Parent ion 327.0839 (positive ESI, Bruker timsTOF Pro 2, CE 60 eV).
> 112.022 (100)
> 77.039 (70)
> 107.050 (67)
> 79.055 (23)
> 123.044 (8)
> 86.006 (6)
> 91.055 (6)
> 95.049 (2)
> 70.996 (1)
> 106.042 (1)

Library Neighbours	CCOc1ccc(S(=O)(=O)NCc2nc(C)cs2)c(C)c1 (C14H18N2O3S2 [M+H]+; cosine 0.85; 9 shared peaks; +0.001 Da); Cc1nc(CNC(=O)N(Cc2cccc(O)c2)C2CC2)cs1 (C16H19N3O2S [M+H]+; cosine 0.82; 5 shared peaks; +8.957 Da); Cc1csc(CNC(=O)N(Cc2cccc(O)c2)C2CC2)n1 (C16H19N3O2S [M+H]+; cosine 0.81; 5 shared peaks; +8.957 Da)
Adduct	[M+H]+
Formula	C14H18N2O3S2
Groups	sulfonamide, benzene ring, thiazole
Name	4-ethoxy-2-methyl-N-[(1S)-1-(1,3-thiazol-2-yl)ethyl]benzene-1-sulfonamide
Smiles	CCOc1ccc(S(=O)(=O)NC(C)c2nccs2)c(C)c1
